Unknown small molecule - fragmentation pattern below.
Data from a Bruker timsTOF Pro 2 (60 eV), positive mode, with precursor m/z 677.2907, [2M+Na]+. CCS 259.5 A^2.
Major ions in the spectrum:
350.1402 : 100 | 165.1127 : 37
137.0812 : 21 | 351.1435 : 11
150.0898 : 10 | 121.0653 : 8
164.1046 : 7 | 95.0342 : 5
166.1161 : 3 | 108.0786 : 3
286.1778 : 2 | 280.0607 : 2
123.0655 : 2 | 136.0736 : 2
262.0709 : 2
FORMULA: C16H25NO4S
SMILES: CCC(C)(C)NC(=O)C(C)S(=O)(=O)Cc1cccc(OC)c1
NAME: 2-[(3-methoxyphenyl)methanesulfonyl]-N-(2-methylbutan-2-yl)propanamide
